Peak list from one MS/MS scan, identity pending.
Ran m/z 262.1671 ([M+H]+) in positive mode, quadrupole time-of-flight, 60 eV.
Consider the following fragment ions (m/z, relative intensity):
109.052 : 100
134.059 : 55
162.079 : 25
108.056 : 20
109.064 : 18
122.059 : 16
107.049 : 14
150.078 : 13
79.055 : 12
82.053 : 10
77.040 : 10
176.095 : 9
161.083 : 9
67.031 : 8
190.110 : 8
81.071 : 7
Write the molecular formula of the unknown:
C13H19N5O
Translate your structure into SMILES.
COCC1CCCCN1c1cc(C)nc2ncnn12
